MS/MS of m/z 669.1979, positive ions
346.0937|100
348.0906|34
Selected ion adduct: [2M+Na]+. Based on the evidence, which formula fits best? C15H18ClN3O3. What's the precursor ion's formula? C30H36Cl2N6NaO6+. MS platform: Bruker timsTOF Pro 2. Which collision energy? stepped 20/40/60 eV. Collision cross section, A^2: 239.9.
